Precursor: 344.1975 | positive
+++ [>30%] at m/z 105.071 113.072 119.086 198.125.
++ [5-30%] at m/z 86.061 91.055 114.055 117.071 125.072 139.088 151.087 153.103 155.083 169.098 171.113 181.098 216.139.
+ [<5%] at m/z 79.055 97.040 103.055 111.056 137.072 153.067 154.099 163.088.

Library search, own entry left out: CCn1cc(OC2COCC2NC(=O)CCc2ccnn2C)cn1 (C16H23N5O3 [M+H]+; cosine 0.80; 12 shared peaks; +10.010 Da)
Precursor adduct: [M+H]+
Neutral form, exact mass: 343.1896
Deduce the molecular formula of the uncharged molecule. C19H25N3O3
What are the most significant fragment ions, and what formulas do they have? 216.139 C14H18NO+; 198.125 C9H16N3O2+; 181.098 C9H13N2O2+; 151.087 C8H11N2O+; 125.072 C6H9N2O+; 119.086 C9H11+; 113.072 C5H9N2O+; 105.071 C8H9+
IHD? 9
Which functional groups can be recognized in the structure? amide, benzene ring, pyrazole
Proposed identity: N-[(3S,4S)-4-[(1-ethyl-1H-pyrazol-4-yl)oxy]oxolan-3-yl]-3-(2-methylphenyl)propanamide
Suggested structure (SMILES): CCn1cc(OC2COCC2NC(=O)CCc2ccccc2C)cn1
Which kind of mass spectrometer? Bruker timsTOF Pro 2
CE: 40 eV
CCS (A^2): 175.5
